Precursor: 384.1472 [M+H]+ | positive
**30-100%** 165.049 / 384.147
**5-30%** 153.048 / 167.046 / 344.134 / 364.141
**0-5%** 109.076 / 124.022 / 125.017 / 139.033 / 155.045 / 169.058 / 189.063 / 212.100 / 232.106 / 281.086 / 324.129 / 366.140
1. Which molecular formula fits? C17H20F3N5S
2. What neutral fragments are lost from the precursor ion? FH (hydrogen fluoride) to 364.141
3. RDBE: 9
4. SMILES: Cc1cn2c(CNCC3CCc4nc(C(F)(F)F)cn4C3)c(C)nc2s1
5. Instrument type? Bruker timsTOF Pro 2
6. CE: stepped 20/40/60 eV
7. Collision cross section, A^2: 174.0
